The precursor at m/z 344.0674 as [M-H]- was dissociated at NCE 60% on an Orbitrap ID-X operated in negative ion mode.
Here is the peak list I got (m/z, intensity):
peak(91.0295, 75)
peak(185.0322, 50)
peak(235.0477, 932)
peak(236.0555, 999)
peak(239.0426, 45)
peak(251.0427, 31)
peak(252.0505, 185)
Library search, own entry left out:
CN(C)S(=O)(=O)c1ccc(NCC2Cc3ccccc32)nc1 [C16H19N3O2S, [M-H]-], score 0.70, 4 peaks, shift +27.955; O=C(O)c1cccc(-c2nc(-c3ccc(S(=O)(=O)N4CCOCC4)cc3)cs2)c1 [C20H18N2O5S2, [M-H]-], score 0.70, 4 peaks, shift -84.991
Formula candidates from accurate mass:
C12H11N9O2S (-2.8 ppm), C14H11F4N3O3 (+3.0 ppm), C14H14F3N3O2S (-3.5 ppm), C13H20N3O2PS2 (+3.5 ppm), C10H20ClN3O6S (-4.2 ppm); 49 CHNOPSFCl formulas within 5 ppm
Elemental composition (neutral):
C14H14F3N3O2S
Candidate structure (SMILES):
CN(C)S(=O)(=O)c1ccc(Nc2cccc(C(F)(F)F)c2)nc1
